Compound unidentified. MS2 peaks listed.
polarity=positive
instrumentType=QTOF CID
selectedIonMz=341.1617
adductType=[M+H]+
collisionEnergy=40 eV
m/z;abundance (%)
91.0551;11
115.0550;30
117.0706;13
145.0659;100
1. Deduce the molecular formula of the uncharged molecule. C18H20N4O3
2. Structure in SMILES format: c1cnnn1C1CC(C(=O)O)CC1NC(=O)c1ccc(C2CC2)cc1
